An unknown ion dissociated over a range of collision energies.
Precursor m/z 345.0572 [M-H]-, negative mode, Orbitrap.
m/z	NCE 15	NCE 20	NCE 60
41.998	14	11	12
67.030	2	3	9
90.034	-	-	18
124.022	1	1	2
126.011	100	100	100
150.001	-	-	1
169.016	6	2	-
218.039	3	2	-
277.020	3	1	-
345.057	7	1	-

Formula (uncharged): C16H15ClN4OS. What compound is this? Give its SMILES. O=C(NCC(c1ccsc1)n1cccn1)Nc1ccccc1Cl.
